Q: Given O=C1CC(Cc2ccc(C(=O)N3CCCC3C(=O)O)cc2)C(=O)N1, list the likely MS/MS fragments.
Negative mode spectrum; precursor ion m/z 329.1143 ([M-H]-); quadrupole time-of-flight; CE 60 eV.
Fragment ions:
216.0663 185 C12H10NO3-
194.0600 34
188.1162 62
188.1076 349 C12H14NO-
188.0734 39 C11H10NO2-
187.0643 237 C11H9NO2-
186.0916 212 C12H12NO-
160.0756 152 C10H10NO-
158.0616 369 C10H8NO-
144.0450 40 C9H6NO-
119.0508 117 C8H7O-
114.0563 296 C5H8NO2-
98.0250 999 C4H4NO2-
97.0159 61
96.0458 38 C5H6NO-
96.0078 24 C4H2NO2-
91.0538 24 C7H7-
70.0304 24 C3H4NO-
